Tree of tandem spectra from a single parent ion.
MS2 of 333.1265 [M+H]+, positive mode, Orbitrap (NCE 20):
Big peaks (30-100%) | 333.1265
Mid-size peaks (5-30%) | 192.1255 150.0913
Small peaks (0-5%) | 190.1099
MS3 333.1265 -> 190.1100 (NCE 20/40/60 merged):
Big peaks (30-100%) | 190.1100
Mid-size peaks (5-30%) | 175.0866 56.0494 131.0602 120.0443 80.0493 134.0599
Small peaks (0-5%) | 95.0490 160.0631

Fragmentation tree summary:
C17H21N2O3S+ -(C6H7O2S)-> C11H14N2O+
{"formula": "C17H20N2O3S", "smiles": "COc1ccccc1N1CCN(Cc2ccsc2C(=O)O)CC1"}
